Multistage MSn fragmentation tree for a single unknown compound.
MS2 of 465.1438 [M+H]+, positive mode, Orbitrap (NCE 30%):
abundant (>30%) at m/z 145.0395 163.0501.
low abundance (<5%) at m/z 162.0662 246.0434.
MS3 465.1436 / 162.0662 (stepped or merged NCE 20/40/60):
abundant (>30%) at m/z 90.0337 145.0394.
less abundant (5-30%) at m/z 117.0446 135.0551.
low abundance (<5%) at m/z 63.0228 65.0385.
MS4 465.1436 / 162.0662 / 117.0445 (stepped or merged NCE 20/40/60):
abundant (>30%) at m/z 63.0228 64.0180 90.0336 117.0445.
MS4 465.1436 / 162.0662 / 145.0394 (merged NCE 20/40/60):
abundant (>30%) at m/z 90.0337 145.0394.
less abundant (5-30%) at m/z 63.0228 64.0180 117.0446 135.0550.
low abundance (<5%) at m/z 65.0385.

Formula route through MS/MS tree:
C23H22ClN6O3+, minus C15H14ClN3O2 gives C8H8N3O+, minus CH3NO gives C7H5N2+
C23H22ClN6O3+, minus C15H14ClN3O2 gives C8H8N3O+, minus H3N gives C8H5N2O+
FORMULA	C23H21ClN6O3
SMILES	c1ccc2c(C(=O)N3CCc4nc(-c5ccc(Cl)nc5)nc(OCCOC)c4C3)ncn2c1
NAME	THPP-1
